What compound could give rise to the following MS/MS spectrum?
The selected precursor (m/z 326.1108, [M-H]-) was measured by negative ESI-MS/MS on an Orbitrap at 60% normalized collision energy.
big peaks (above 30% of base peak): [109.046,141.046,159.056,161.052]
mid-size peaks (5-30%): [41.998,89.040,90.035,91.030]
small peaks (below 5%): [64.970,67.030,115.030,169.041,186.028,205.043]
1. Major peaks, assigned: 161.052 C9H6FN2-, 141.046 C9H5N2-, 109.046 C7H6F-
2. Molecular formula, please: C18H15F2N3O
3. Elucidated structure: Cc1ccc(F)cc1C(=O)NCc1ccc(-n2ccnc2)c(F)c1
